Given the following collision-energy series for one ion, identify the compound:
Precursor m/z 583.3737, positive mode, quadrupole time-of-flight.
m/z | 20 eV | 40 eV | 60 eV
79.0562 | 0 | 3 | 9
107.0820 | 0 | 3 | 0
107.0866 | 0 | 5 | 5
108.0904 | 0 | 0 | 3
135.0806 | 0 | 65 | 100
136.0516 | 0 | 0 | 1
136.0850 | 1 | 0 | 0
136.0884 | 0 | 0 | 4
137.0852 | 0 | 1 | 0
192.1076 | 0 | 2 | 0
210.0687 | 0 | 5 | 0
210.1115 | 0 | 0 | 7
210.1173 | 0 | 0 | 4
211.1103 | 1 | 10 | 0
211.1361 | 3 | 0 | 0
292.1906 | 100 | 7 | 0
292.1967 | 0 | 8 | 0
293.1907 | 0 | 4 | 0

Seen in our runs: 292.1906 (C17H26NO3+) tops the low-energy scan, 135.0806 (C9H11O+) tops the high-energy scan.
adduct: [2M+H]+
fragments: 292.1906 C17H26NO3+; 135.0806 C9H11O+
formula: C17H25NO3
smiles: O=C(CNC(=O)C1C2C3CCC(C3)C12)OC1CCCCC1
